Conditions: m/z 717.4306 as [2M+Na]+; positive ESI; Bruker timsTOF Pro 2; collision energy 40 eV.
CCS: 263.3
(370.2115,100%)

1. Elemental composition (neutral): C19H29N3O3
